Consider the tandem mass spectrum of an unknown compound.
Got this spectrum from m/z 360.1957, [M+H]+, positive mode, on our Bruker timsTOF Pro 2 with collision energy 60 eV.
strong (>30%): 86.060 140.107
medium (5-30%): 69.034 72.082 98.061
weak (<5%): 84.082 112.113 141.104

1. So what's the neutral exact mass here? 359.1879
2. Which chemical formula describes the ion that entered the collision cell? C16H30N3O4S+
3. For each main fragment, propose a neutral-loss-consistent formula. 140.107 C8H14NO+, 112.113 C7H14N+, 98.061 C5H8NO+, 86.060 C4H8NO+, 84.082 C5H10N+, 72.082 C4H10N+, 69.034 C4H5O+
4. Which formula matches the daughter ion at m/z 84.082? C5H10N+
5. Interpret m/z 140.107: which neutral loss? C8H16N2O3S
6. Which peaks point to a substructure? 84.082 = tetrahydropyridinium (piperidine type), 72.082 = valine immonium
7. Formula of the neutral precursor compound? C16H29N3O4S
8. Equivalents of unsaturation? 4
9. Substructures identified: amide; lactam; sulfonamide; piperidine
10. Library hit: N-(1-methanesulfonylpiperidin-4-yl)-N,3-dimethyl-2-(2-oxopyrrolidin-1-yl)butanamide
11. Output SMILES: CC(C)C(C(=O)N(C)C1CCN(S(C)(=O)=O)CC1)N1CCCC1=O
